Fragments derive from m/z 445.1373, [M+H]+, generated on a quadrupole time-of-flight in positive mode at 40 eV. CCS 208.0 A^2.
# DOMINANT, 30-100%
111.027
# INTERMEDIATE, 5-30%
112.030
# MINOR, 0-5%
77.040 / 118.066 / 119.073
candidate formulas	C19H24ClF2N4O2P (+1.5 ppm), C21H24N4O3S2 (+2.3 ppm), C18H34ClO4PS2 (-5.5 ppm), C16H28ClF2N4O2PS (-6.1 ppm); 290 CHNOPSFCl formulas within 10 ppm
formula	C21H24N4O3S2
smiles	Cc1nn(CC(=O)NC(C)c2cccs2)c(C)c1S(=O)(=O)N1CCc2ccccc21
